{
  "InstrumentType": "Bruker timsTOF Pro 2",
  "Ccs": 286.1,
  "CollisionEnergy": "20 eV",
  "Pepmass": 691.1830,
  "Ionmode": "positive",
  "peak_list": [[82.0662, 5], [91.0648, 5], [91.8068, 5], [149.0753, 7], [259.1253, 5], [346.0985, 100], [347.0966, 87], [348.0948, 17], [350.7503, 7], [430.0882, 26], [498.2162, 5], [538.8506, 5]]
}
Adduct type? [2M+H]+
Formula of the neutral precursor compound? C17H16ClN3O3
Resolved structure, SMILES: O=C(NC1CCCN(c2ccccc2Cl)C1=O)c1cccc(=O)[nH]1
